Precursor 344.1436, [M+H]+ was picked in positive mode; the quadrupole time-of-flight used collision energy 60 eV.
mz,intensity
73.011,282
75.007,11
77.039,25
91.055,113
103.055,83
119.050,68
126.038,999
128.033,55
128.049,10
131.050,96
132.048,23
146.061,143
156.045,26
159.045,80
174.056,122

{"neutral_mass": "343.1354", "precursor_ion": "C18H22N3O2S+", "fragments": "174.056 C10H8NO2+; 159.045 C10H7O2+; 146.061 C9H8NO+; 131.050 C9H7O+; 126.038 C6H8NS+; 119.050 C8H7O+; 103.055 C8H7+; 91.055 C7H7+", "formula": "C18H21N3O2S", "smiles": "Cc1csc(C(C)NC(=O)c2oc3ccccc3c2CN(C)C)n1"}
